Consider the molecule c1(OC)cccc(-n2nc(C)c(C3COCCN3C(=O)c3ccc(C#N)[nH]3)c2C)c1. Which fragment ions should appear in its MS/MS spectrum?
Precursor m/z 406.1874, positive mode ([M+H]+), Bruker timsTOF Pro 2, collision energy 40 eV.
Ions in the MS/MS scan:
	148.076 2
	203.119 13
	204.115 2
	245.129 15
	288.171 100
